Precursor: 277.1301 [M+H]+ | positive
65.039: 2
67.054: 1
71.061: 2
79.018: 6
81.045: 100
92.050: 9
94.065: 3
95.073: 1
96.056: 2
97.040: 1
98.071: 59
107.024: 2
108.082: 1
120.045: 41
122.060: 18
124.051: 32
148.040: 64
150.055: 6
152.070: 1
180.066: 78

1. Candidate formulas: C13H16N4O3 (+2.1 ppm), C9H20F3N2O2P (+5.0 ppm), C12H20O7 (+7.0 ppm), C13H19ClF2N2 (+8.5 ppm); 16 CHNOPSFCl formulas within 10 ppm
2. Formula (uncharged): C13H16N4O3
3. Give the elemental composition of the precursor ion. C13H17N4O3+
4. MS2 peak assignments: 180.066 C9H10NO3+, 148.040 C8H6NO2+, 120.045 C7H6NO+, 98.071 C4H8N3+, 81.045 C4H5N2+
5. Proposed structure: c1(NC(=O)c2[nH]c(C)c(C(=O)OC)c2C)c[nH]nc1C
6. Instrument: Bruker timsTOF Pro 2
7. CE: 40 eV
8. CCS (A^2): 174.5
